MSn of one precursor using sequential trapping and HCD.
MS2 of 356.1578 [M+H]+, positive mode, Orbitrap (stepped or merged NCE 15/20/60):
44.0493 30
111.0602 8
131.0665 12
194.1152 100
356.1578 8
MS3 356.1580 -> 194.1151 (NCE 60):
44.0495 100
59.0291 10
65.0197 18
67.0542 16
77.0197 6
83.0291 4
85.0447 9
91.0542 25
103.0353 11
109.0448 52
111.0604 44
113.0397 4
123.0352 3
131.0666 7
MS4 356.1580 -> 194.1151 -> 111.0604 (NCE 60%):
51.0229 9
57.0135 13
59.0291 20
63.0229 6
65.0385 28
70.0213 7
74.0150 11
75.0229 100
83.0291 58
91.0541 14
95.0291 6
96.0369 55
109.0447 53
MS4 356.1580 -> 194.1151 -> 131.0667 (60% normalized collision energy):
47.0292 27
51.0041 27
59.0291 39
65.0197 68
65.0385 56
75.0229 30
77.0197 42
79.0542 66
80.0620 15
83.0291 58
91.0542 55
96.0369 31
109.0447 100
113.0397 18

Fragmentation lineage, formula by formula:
C17H21F3N3O2+ -(C8H6N2O2)-> C9H15F3N+ -(C2H7F2N)-> C7H8F+
C17H21F3N3O2+ -(C8H6N2O2)-> C9H15F3N+ -(C2H6FN)-> C7H9F2+
{"formula": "C17H20F3N3O2", "smiles": "C1(C(F)(F)F)CCC(N(C)Cc2nnc(-c3ccccc3O)o2)CC1"}
